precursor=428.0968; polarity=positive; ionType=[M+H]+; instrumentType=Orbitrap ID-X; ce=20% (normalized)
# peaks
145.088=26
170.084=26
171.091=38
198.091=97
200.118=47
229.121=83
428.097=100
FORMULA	C21H22BrN3O2
SMILES	Cc1cc(Br)cc(C)c1OCC(=O)NN=Cc1c(C)n(C)c2ccccc12
